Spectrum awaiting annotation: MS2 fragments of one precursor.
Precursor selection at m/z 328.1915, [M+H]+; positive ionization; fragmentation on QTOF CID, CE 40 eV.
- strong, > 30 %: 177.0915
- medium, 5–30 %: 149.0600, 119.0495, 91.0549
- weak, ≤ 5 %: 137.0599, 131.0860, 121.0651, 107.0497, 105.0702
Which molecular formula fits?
C20H25NO3
Substructures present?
methoxy; secondary amine; benzene ring
Inferred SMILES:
COCc1ccccc1CNC(C)c1ccc2c(c1)OCCCO2
Identified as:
[1-(3,4-dihydro-2H-1,5-benzodioxepin-7-yl)ethyl]({[2-(methoxymethyl)phenyl]methyl})amine
